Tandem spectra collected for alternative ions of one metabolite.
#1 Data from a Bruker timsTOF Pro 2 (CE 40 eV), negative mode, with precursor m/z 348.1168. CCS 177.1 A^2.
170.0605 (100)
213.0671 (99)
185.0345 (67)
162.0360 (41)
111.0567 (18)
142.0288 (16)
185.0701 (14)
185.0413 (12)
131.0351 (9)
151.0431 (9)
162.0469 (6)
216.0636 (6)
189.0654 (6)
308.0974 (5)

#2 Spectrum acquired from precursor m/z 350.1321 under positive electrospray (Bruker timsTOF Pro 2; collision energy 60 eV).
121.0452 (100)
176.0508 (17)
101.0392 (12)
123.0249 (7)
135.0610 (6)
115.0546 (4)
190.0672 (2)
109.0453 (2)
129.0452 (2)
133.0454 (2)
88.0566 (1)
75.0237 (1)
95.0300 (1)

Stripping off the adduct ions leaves 349.1241 from 348.1168 as [M-H]-; 349.1248 from 350.1321 as [M+H]+.
1. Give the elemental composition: C17H17F2N3O3
2. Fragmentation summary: from the [M+H]+ precursor, 176.0508 C10H7FNO+; 101.0392 C5H6FO+
3. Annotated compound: (2S,4R)-4-fluoro-1-{3-[5-(2-fluorophenyl)-1,3-oxazol-2-yl]propanoyl}pyrrolidine-2-carboxamide
4. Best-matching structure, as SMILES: NC(=O)C1CC(F)CN1C(=O)CCc1ncc(-c2ccccc2F)o1
